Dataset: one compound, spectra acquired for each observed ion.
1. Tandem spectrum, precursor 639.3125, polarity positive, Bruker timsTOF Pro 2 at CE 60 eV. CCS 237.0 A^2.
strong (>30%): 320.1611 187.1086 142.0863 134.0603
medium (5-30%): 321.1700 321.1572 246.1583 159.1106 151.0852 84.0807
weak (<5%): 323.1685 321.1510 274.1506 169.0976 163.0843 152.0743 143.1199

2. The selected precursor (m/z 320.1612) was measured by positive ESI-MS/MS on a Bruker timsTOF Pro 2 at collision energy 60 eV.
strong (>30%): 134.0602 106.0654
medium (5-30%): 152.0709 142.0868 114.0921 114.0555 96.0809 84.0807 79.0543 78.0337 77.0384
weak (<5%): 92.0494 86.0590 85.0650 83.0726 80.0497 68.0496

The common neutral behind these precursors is 319.1526 from 639.3125 as [2M+H]+, 319.1539 from 320.1612 as [M+H]+.
1. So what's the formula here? C16H21N3O4
2. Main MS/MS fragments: from the [2M+H]+ precursor, 320.1611 C16H22N3O4+, 246.1583 C14H20N3O+, 187.1086 C8H15N2O3+, 142.0863 C7H12NO2+, 134.0603 C8H8NO+
3. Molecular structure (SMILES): Cc1ccncc1CC(=O)NC1CCCCN(CC(=O)O)C1=O
